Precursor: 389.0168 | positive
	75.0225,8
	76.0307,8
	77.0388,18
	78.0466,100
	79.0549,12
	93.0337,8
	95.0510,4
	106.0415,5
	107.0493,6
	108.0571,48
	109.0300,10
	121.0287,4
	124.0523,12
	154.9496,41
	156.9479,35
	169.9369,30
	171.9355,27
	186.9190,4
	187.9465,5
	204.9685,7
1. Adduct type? [M+H]+
2. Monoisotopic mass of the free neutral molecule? 388.0092
3. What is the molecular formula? C14H17BrN2O4S
4. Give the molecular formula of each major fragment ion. 169.9369 C6H3BrO+; 154.9496 C6H4Br+; 108.0571 C7H8O+; 107.0493 C7H7O+; 77.0388 C6H5+
5. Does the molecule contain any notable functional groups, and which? methoxy; benzene ring; imidazole; aryl bromide
6. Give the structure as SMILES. COc1cc(S(=O)(=O)n2ccnc2C(C)C)c(OC)cc1Br
7. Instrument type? Bruker timsTOF Pro 2
8. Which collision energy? 60 eV
9. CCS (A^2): 175.0
